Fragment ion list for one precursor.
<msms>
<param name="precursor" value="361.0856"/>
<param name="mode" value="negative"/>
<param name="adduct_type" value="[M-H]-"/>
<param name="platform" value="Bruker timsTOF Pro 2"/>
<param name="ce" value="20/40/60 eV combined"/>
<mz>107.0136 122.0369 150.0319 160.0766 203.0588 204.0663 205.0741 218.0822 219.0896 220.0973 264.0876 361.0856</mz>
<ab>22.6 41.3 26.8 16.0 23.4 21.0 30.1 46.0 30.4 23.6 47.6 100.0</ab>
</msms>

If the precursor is [M-H]-, then M = 361.0856 + 1.0073 = 362.0929 Da.
Candidates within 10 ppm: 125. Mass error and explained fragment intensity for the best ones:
C14H16F2N2O7 +0.9 ppm, 100%
C17H18N2O5S -2.1 ppm, 100%
C10H15FN8O4S +2.1 ppm, 100%
Coverage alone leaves C17H18N2O5S and C14H16F2N2O7 tied. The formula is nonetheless C17H18N2O5S (-2.1 ppm, RDBE 10).
With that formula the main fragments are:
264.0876 C13H14NO5-, loss of C4H3NS
219.0896 C12H13NO3-, loss of C5H4NO2S
218.0822 C12H12NO3-, loss of C5H5NO2S
205.0741 C11H11NO3-, loss of C6H6NO2S
122.0369 C7H6O2-, loss of C10H11N2O3S
Q: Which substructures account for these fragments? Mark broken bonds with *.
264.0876 *Oc1ccc(C(=O)N2CCCC2C(=O)O)cc1OC
219.0896 *Oc1ccc(C(=O)N2CCCC2*)cc1OC
122.0369 *Oc1ccc(*)cc1OC
This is 1-{3-methoxy-4-[(1,3-thiazol-4-yl)methoxy]benzoyl}pyrrolidine-2-carboxylic acid (C17H18N2O5S): COc1cc(C(=O)N2CCCC2C(=O)O)ccc1OCc1cscn1
